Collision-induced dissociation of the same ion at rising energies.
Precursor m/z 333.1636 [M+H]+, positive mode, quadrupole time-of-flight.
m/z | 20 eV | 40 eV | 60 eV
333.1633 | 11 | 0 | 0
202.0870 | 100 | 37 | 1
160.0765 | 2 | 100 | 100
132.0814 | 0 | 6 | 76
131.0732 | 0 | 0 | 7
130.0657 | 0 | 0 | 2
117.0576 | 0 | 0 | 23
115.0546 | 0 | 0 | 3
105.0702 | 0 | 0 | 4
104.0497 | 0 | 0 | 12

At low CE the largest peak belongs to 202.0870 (C12H12NO2+); by high CE, 160.0765 (C10H10NO+) is largest.
1. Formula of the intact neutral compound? C18H24N2O2S
2. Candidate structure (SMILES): CC(=O)N1CCCc2cc(C(=O)N3CCSC(C)C3C)ccc21
